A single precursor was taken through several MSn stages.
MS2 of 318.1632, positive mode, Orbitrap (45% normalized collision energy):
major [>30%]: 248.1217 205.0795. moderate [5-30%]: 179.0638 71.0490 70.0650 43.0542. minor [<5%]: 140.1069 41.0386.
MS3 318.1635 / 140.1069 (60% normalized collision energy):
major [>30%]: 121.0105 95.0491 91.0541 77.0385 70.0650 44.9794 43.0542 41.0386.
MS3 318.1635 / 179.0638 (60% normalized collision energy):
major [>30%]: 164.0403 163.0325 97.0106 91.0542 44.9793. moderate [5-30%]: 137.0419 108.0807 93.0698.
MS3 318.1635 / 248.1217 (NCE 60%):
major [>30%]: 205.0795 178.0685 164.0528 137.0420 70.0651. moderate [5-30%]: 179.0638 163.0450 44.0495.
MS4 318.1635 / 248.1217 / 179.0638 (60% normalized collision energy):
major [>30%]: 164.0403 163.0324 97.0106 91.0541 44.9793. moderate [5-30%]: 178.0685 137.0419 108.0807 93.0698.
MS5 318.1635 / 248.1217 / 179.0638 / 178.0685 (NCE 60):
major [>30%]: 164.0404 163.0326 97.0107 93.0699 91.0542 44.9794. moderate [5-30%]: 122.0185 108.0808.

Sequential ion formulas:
C17H24N3OS+, minus C9H10N2S gives C8H14NO+
C17H24N3OS+, minus C8H13NO gives C9H11N2S+
C17H24N3OS+, minus C4H6O gives C13H18N3S+, minus C4H7N gives C9H11N2S+
Ionization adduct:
[M+H]+
Elemental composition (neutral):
C17H23N3OS
Translate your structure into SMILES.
CCCC(=O)N1CCN(c2nc3cc(C)cc(C)c3s2)CC1
